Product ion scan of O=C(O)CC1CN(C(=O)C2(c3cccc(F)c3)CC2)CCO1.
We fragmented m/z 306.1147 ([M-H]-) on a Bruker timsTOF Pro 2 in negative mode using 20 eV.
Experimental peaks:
179.0508	100.0 [C10H8FO2-]
135.0615	80.4 [C9H8F-]
306.1145	43.1 [C16H17FNO4-]
222.0893	6.6
222.0940	6.5 [C12H13FNO2-]
Ion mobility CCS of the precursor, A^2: 179.1
